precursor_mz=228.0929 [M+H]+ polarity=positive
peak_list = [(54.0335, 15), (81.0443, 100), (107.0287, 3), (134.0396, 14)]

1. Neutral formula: C13H10FN3
2. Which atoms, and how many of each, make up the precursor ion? C13H11FN3+
3. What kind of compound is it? Benzene and substituted derivatives / Benzonitriles
4. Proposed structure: N#Cc1ccc(C2CCc3cncn32)c(F)c1
5. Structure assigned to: osilodrostat
6. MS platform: Orbitrap ID-X
7. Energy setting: NCE 60
